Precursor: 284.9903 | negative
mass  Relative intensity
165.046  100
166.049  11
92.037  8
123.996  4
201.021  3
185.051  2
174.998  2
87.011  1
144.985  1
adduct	[M-H]-
formula	C11H8ClFN2O2S
rdbe	8
smiles	O=S(=O)(Nc1ccncc1)c1c(F)cccc1Cl
instrument	Bruker timsTOF Pro 2
collision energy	40 eV
ccs	153.3
